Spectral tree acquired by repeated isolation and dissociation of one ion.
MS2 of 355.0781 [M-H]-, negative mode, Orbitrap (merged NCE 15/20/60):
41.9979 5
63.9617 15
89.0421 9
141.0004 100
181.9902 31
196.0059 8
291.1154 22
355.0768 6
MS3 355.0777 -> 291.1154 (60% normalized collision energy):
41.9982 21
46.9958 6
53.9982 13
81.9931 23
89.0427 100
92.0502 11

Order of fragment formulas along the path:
C15H19N2O4S2- -(O2S)-> C15H19N2O2S-
FORMULA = C15H20N2O4S2
SMILES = CC(C)(C)SCCNC(=O)CN1C(=O)c2ccccc2S1(=O)=O
